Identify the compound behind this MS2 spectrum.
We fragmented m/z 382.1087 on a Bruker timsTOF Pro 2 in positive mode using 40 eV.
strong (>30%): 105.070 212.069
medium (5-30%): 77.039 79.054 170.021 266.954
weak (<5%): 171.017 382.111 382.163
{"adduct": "[M+Na]+", "formula": "C19H21NO4S", "smiles": "Cc1ccccc1CS(=O)(=O)N1CCCC1c1ccc2c(c1)OCO2"}
